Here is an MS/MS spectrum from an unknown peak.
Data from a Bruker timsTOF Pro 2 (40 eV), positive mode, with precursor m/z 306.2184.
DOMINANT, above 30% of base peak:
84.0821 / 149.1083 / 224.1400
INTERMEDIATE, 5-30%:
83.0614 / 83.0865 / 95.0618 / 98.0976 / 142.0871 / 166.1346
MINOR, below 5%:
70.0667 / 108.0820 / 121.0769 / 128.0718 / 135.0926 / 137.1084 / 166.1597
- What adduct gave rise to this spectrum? [M+H]+
- Top-ranked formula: C17H27N3O2
- Annotation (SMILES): Cn1nccc1C1CCCCN1C(=O)COC1CCCCC1
